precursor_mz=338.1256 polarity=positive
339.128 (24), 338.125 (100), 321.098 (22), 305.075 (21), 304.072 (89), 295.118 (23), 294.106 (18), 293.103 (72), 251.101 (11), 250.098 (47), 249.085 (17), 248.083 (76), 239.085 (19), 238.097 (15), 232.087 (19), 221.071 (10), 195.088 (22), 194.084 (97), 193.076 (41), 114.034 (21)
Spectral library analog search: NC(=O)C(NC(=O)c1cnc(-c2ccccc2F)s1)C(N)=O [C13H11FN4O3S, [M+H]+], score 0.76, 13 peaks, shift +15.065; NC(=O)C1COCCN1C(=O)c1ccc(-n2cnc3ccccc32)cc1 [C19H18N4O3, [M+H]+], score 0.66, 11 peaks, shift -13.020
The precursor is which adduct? [M+H]+
Best-fit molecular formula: C17H15N5O3
Formula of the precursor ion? C17H16N5O3+
Major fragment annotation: 304.072 C17H10N3O3+, 248.083 C15H10N3O+, 194.084 C13H10N2+
What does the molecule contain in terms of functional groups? amide, benzene ring, imidazole
SMILES: c1cccc2c1ncn2-c1ccc(C(=O)NC(C(N)=O)C(N)=O)cc1
Instrument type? Bruker timsTOF Pro 2
Energy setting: stepped 20/40/60 eV
Collision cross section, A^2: 189.5
